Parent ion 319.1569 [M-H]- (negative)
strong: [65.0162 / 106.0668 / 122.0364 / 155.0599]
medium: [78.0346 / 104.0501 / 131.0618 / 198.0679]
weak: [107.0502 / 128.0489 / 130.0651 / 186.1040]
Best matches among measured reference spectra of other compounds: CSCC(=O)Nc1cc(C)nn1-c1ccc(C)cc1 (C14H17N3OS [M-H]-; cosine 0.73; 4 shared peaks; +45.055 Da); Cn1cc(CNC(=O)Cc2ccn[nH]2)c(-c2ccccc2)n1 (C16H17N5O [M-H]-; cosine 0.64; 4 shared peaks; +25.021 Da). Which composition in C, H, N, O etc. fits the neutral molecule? C19H20N4O. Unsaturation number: 12. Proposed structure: Cc1ccc(-n2nc(C)cc2NC(=O)CCc2ccncc2)cc1. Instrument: Bruker timsTOF Pro 2. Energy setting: 60 eV. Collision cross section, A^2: 185.6.
